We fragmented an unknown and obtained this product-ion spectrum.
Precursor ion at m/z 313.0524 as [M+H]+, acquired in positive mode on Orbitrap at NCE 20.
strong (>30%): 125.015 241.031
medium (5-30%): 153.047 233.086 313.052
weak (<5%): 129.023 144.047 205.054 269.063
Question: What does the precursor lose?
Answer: CO2 (carbon dioxide) to 269.063
Question: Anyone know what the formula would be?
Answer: C12H13ClN4O2S
Question: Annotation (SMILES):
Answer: CCOC(=O)Nc1nc(SCc2ccc(Cl)cc2)n[nH]1
